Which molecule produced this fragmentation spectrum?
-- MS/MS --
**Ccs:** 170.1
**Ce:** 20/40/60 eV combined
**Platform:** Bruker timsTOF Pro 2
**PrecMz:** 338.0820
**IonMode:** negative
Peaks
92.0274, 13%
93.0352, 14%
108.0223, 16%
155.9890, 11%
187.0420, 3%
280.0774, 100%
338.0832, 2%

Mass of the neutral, [M-H]- basis: 338.0820 + 1.0073 = 339.0893 Da
Within 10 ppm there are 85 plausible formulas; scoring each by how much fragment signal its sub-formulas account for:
C8H16F3N3O8 +1.0 ppm, 100%
C14H17N3O5S +1.1 ppm, 100%
C16H14N5O2P +2.3 ppm, 100%
Tie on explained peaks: C14H17N3O5S vs C8H16F3N3O8. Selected C14H17N3O5S at +1.1 ppm, RDBE 8.
Annotated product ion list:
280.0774 C12H14N3O3S-, loss of C2H2O2
93.0352 C6H5O-, loss of C8H11N3O4S
Formula C14H17N3O5S - structure CC(C)n1ccc(NS(=O)(=O)c2ccc(OCC(=O)O)cc2)n1.
Caveat: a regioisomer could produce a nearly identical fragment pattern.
